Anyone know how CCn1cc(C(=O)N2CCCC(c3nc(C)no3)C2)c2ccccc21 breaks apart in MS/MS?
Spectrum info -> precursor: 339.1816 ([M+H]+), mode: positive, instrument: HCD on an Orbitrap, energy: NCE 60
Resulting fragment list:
116.049;5.4,144.044;34.9,144.080;8.5,157.052;4.0,172.076;100.0
